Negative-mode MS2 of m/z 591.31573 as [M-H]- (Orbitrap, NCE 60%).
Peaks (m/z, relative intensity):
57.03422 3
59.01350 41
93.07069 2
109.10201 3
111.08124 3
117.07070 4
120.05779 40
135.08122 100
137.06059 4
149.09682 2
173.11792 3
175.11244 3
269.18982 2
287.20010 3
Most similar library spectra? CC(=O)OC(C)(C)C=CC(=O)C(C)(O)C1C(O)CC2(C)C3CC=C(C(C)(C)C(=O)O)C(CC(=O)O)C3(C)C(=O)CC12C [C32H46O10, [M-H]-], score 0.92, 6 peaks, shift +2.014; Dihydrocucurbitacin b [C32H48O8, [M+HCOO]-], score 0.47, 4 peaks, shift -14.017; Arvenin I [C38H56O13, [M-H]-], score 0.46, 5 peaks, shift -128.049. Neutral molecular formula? C32H48O10. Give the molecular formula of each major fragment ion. 137.06059 C8H9O2-; 135.08122 C9H11O-; 120.05779 C8H8O-; 117.07070 C9H9-; 59.01350 C2H3O2-. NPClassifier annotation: Terpenoids; Triterpenoids. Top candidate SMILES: OC(C)(C(=O)CCC(C)(C)OC(C)=O)C1C(O)CC2(C)C3CC=C(C(C)(C)C(=O)O)C(CC(=O)O)C3(C)C(=O)CC12C. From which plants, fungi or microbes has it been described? Trichosanthes cucumeroides.
